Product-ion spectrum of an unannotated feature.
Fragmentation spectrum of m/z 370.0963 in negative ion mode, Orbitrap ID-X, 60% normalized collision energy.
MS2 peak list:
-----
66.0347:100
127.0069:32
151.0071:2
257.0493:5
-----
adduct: [M+HCOO]-
neutral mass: 325.0982
formula: C18H16ClN3O
groups: amide, benzene ring, pyridine, aryl chloride
smiles: O=C(CC(c1ccccc1)n1cccc1)Nc1ccc(Cl)nc1
name: EiM08-39230
